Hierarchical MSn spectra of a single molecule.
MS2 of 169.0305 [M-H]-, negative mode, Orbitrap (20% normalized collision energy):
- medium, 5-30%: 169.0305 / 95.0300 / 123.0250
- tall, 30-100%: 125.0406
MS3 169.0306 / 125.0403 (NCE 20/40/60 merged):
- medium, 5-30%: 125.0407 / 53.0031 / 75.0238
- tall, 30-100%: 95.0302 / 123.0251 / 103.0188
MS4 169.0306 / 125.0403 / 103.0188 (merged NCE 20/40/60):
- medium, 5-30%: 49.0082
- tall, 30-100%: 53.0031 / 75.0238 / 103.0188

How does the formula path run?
C8H6FO3-, minus CO2 gives C7H6FO-, minus FH3 gives C7H3O-
Formula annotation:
C8H7FO3
Q: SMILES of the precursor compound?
Fc1ccc(C(O)C(=O)O)cc1
Chemical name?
4-Fluoromandelic acid
